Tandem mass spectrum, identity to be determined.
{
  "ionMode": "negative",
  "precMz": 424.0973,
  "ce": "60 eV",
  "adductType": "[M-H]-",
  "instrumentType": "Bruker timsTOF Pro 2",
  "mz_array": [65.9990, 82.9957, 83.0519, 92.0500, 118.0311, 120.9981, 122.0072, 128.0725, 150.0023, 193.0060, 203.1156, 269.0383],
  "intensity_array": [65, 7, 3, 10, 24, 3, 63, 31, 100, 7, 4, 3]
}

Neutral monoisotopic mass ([M-H]-): 424.0973 + 1.0073 = 425.1046 Da
10 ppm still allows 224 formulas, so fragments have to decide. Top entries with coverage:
C15H18F3N3O8 -0.1 ppm, 100%
C21H19N3O5S +0.1 ppm, 100%
C14H19N9O3S2 -1.5 ppm, 100%
Explained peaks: C21H19N3O5S ties C15H18F3N3O8. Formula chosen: C21H19N3O5S (+0.1 ppm, RDBE 14).
Fragments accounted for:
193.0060 C8H5N2O2S-, loss of C13H13NO3
150.0023 C7H4NOS-, loss of C14H14N2O4
128.0725 C6H10NO2-, loss of C15H8N2O3S
122.0072 C6H4NS-, loss of C15H14N2O5
118.0311 C7H4NO-, loss of C14H14N2O4S
92.0500 C6H6N-, loss of C15H12N2O5S
65.9990 C3NO-, loss of C18H18N2O4S
Assigned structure c1(C(=O)N2CCC(C(=O)O)CC2)ccc(NC(=O)c2ncoc2-c2cccs2)cc1; molecular formula C21H19N3O5S.
